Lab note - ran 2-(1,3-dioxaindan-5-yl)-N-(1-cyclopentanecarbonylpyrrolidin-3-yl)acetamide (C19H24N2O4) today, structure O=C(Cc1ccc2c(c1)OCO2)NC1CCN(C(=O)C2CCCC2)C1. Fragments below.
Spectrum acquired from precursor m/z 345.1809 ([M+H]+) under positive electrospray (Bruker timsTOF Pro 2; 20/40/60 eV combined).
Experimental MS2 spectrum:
70.0653|3 C4H8N+, 87.0920|11 C4H11N2+
135.0446|27 C8H7O2+, 183.1496|9 C10H19N2O+
232.0975|3 C13H14NO3+, 249.1245|100 C13H17N2O3+
345.1815|68 C19H25N2O4+
